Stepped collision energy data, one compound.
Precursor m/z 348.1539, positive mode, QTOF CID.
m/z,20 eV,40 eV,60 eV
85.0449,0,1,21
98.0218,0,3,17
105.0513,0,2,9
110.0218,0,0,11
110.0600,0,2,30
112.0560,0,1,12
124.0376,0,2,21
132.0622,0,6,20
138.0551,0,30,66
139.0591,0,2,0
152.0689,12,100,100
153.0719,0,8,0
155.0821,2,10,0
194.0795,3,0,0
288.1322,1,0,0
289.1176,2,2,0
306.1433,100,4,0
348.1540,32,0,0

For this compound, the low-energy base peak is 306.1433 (C13H19F3N3O2+) and the high-energy base peak is 152.0689 (C6H9F3N+).
ADDUCT	[M+H]+
FRAGMENTS	306.1433 C13H19F3N3O2+, 155.0821 C7H11N2O2+, 152.0689 C6H9F3N+, 138.0551 C7H8NO2+, 132.0622 C6H8F2N+, 124.0376 C4H5F3N+, 110.0600 C6H8NO+, 110.0218 C3H3F3N+
FORMULA	C15H20F3N3O3
SMILES	FC(F)(F)C1CCC(NC(=O)c2coc(CCC)n2)CN1C(C)=O
